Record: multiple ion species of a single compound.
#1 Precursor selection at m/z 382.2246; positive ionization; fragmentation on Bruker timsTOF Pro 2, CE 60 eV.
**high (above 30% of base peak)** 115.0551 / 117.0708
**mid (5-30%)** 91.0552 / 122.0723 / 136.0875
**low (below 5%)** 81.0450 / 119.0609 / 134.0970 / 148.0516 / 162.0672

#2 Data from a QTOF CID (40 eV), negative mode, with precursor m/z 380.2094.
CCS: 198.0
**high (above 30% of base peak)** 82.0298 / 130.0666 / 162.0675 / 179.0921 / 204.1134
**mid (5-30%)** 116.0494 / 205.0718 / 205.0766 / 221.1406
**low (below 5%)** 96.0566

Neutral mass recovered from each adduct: 381.2173 from 382.2246 as [M+H]+, 381.2167 from 380.2094 as [M-H]-.
- What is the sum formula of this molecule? C21H27N5O2
- Fragment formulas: from the [M-H]- precursor, 204.1134 C11H14N3O-; 179.0921 C8H11N4O-; 162.0675 C8H8N3O-; 130.0666 C9H8N-; 82.0298 C4H4NO-
- Structural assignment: CC1c2ccccc2CN1C(=O)NC1CCC(=O)NC1c1ccnn1C(C)C
